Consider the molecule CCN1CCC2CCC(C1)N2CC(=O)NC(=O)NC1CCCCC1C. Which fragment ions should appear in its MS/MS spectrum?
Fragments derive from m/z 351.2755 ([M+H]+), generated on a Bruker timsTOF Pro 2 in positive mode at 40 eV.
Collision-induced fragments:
72.081 = 26 C4H10N+; 86.096 = 719 C5H12N+; 96.081 = 27 C6H10N+; 110.097 = 52 C7H12N+; 141.102 = 23 C7H13N2O+; 167.082 = 43 C8H11N2O2+; 167.155 = 228 C10H19N2+; 181.097 = 22 C9H13N2O2+; 212.176 = 132 C11H22N3O+; 238.156 = 999 C12H20N3O2+
CCS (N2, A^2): 194.7
